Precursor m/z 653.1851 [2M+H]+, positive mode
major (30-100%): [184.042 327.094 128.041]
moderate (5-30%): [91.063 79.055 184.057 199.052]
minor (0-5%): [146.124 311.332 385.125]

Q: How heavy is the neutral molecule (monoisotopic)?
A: 326.0901
Q: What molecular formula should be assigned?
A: C15H16F2N2O2S
Q: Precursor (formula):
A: C30H33F4N4O4S2+
Q: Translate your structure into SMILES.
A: CNS(=O)(=O)c1cccc(CNCc2cc(F)ccc2F)c1
Q: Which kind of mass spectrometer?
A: Bruker timsTOF Pro 2
Q: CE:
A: 20/40/60 eV combined
Q: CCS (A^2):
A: 227.1
